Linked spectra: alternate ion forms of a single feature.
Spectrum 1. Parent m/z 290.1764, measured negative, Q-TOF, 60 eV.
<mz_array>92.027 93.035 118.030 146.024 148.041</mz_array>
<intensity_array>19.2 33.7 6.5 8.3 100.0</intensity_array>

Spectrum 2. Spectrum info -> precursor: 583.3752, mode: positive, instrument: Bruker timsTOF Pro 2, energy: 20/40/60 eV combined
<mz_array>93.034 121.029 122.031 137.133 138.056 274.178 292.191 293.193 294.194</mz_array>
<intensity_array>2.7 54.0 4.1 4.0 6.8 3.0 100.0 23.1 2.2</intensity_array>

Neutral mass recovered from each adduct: 291.1837 from 290.1764 as [M-H]-, 291.1840 from 583.3752 as [2M+H]+.
FORMULA	C17H25NO3
FRAGMENTS	from the [2M+H]+ precursor, 292.191 C17H26NO3+; 138.056 C7H8NO2+; 137.133 C10H17+; 121.029 C7H5O2+
NAME	N-[2,2-dimethyl-3-(oxan-4-yl)propyl]-3-hydroxybenzamide
SMILES	CC(C)(CNC(=O)c1cccc(O)c1)CC1CCOCC1
